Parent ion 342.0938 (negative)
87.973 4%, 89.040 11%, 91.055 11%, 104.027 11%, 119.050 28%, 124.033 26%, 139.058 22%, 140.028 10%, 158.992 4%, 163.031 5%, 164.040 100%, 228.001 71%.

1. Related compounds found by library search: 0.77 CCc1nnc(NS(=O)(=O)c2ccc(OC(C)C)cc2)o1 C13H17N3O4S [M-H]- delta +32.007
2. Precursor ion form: [M-H]-
3. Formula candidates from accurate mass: C14H18FN3O4S (+2.5 ppm), C17H17N3O3S (+5.9 ppm), C16H19ClFNO4 (+7.0 ppm); 76 CHNOPSFCl formulas within 10 ppm
4. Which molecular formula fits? C14H18FN3O4S
5. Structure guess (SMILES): COc1ccc(S(=O)(=O)Nc2nnc(C(C)(C)C)o2)c(C)c1F
6. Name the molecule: N-(5-tert-butyl-1,3,4-oxadiazol-2-yl)-3-fluoro-4-methoxy-2-methylbenzene-1-sulfonamide
7. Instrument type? Bruker timsTOF Pro 2
8. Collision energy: 60 eV
9. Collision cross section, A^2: 178.0
